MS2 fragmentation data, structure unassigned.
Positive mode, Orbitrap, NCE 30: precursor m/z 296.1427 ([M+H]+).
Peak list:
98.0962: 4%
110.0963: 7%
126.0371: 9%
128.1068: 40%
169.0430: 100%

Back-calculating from [M+H]+, 296.1427 - 1.0073 yields a neutral mass of 295.1354 Da.
Candidate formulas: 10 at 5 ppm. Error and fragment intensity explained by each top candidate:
C14H21N3O2S -0.1 ppm, 100%
C13H23ClFNO3 +1.3 ppm, 94%
C9H22ClN7S +2.8 ppm, 75%
C11H22FN3O3S -4.0 ppm, 38%
C13H23ClFNO3 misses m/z 126.0371; C14H21N3O2S gets it as C6H8NS+.
We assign C14H21N3O2S, which fits the MS/MS peaks best (-0.1 ppm; RDBE = 6).
MS2 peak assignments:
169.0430 C7H9N2OS+, loss of C7H13NO
128.1068 C7H14NO+, loss of C7H8N2OS
126.0371 C6H8NS+, loss of C8H14N2O2
110.0963 C7H12N+, loss of C7H10N2O2S
98.0962 C6H12N+, loss of C8H10N2O2S
Observed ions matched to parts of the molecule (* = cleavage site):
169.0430 *C(=O)NCC(C)c1nccs1
128.1068 *N1CCC2(CCO2)CC1
126.0371 *CC(C)c1nccs1
The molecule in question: N-[2-(1,3-thiazol-2-yl)propyl]-1-oxa-7-azaspiro[3.5]nonane-7-carboxamide (C14H21N3O2S), SMILES CC(CNC(=O)N1CCC2(CCO2)CC1)c1nccs1.
